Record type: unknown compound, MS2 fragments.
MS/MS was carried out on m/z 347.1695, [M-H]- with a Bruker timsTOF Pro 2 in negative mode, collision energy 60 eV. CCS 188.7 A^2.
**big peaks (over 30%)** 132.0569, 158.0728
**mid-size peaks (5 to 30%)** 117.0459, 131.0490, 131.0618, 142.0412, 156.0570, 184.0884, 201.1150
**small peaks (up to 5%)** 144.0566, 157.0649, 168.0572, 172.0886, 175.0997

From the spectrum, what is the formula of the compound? C18H22F2N4O
Structure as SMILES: FC1(F)CCC(C(=O)N2CCN(c3nc4ccccc4[nH]3)CC2)CC1
